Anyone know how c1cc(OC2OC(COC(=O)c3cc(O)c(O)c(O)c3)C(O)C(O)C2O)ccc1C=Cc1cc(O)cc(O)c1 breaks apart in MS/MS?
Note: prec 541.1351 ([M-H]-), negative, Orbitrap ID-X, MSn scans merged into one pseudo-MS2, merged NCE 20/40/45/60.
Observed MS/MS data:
质荷比 相对强度
41.0031 0.07
51.0239 0.09
69.0345 0.07
78.0111 0.06
79.0189 0.07
107.0139 0.40
123.0086 0.16
124.0165 0.12
125.0244 1.00
143.0502 0.25
151.0032 0.07
169.0139 0.53
185.0607 0.18
227.0710 0.80
313.0559 0.50
541.1351 0.10
